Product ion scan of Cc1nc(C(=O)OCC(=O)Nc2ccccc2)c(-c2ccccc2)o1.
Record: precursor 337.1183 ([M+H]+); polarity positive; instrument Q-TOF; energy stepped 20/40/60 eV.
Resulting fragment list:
<peaks>
* m_z:77.039, y:7, id:C6H5+
* m_z:103.055, y:8
* m_z:105.034, y:32, id:C7H5O+
* m_z:130.066, y:20, id:C9H8N+
* m_z:158.061, y:12, id:C10H8NO+
* m_z:186.056, y:100, id:C11H8NO2+
</peaks>
